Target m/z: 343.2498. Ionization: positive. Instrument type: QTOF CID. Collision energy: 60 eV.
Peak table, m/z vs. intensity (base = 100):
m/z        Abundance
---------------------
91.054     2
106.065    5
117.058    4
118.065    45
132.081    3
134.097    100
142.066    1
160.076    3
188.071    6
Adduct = [M+H]+
Neutral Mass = 342.2420
Precursor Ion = C20H31N4O+
Fragments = 134.097 C9H12N+; 132.081 C9H10N+; 118.065 C8H8N+; 117.058 C8H7N+; 106.065 C7H8N+
Formula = C20H30N4O
Rdbe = 8
Groups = secondary amine, pyridine, pyrazole
Smiles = CCc1cccnc1C(C)NCC1CCCOC1c1cnn(CC)c1
